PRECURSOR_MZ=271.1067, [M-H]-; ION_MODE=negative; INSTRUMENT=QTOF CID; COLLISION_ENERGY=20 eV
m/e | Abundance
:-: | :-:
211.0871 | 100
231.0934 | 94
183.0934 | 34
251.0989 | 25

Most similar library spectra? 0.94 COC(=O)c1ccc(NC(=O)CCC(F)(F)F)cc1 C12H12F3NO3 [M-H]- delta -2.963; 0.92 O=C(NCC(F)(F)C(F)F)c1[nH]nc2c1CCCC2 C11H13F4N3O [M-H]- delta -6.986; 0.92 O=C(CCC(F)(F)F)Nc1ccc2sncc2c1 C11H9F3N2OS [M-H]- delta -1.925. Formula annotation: C13H15F3N2O. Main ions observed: 251.0989 C13H13F2N2O-; 231.0934 C13H12FN2O-; 211.0871 C13H11N2O-. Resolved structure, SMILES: O=C(CCC(F)(F)F)Nc1ccc2c(c1)CCCN2.
